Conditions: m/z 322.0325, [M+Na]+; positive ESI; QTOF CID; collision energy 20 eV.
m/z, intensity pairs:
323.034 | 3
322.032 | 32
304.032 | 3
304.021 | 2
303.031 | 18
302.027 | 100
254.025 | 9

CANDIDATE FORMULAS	C13H11F2NO3S (+1.7 ppm), C9H10N5O5P (+4.4 ppm), C9H10F4N3O2P (-4.7 ppm), C10H11Cl2N7 (-6.8 ppm); 54 CHNOPSFCl formulas within 10 ppm
FORMULA	C13H11F2NO3S
SMILES	COc1ccc(NC(=O)c2ccsc2)cc1OC(F)F
